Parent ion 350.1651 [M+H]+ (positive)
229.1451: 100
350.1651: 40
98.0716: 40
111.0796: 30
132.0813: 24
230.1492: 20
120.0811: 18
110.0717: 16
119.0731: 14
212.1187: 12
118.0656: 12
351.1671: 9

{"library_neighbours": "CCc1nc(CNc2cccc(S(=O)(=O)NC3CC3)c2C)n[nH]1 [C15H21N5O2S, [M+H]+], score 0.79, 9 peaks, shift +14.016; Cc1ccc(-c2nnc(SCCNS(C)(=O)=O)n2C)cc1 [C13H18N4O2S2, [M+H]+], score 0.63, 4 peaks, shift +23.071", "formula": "C16H23N5O2S", "fragments": "229.1451 C13H17N4+; 212.1187 C13H14N3+; 132.0813 C9H10N+; 120.0811 C8H10N+; 119.0731 C8H9N+; 118.0656 C8H8N+; 110.0717 C5H8N3+; 98.0716 C4H8N3+", "groups": "aniline nitrogen; sulfonamide; benzene ring", "smiles": "CCc1nc(CNc2ccc(C)c(S(=O)(=O)NC3CC3)c2C)n[nH]1", "instrument": "Bruker timsTOF Pro 2", "collision_energy": "20/40/60 eV combined", "ccs": "174.9"}
